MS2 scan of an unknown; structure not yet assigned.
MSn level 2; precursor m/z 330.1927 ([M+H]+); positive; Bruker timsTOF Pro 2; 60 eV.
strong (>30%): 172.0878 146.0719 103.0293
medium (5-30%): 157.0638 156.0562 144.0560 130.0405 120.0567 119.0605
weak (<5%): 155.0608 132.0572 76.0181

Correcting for [M+H]+, the parent compound comes out at 330.1927 - 1.0073 = 329.1854 Da.
The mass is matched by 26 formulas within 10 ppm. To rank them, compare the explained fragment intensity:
C17H23N5O2 +0.8 ppm, 100%
C15H22F3N5 +8.2 ppm, 43%
C12H23F4N5O +4.7 ppm, 9%
Record: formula C17H23N5O2; mass accuracy +0.8 ppm; RDBE 9; chosen by fragment support.
Observed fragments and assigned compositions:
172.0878 C10H10N3+, loss of C7H14N2O2
146.0719 C8H8N3+, loss of C9H16N2O2
144.0560 C8H6N3+, loss of C9H18N2O2
130.0405 C7H4N3+, loss of C10H20N2O2
103.0293 C6H3N2+, loss of C11H21N3O2
Which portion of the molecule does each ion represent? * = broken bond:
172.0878 *CCN(CC*)c1cc(C#N)ccn1
103.0293 *c1cc(C#N)ccn1
Formula C17H23N5O2 - structure CC(C(=O)N1CCOCC1)N1CCN(c2cc(C#N)ccn2)CC1.
